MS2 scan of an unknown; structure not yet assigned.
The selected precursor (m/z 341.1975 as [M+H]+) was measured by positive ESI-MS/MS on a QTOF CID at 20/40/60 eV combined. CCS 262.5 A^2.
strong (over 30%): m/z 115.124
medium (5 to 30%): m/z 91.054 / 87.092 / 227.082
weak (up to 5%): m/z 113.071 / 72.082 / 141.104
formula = C19H24N4O2
smiles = CN1CCCN(C(=O)Nc2ccnc(OCc3ccccc3)c2)CC1
